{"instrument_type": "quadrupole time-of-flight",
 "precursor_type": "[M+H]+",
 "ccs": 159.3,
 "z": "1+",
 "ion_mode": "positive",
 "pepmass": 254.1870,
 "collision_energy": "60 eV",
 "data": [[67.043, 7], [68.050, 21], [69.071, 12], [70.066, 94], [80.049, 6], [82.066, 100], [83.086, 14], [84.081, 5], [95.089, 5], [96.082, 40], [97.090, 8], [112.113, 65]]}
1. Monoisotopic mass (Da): 253.1790
2. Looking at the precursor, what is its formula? C13H24N3O2+
3. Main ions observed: 112.113 C7H14N+; 82.066 C5H8N+; 70.066 C4H8N+
4. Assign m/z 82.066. C5H8N+
5. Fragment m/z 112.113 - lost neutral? C6H10N2O2
6. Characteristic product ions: 84.081 = tetrahydropyridinium (piperidine type), 70.066 = pyrrolinium (proline/pyrrolidine immonium)
7. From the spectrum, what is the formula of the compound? C13H23N3O2
8. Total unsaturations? 4
9. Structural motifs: imide; secondary amine; piperidine
10. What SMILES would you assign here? CC1CCNC(C)C1NCCN1C(=O)CCC1=O
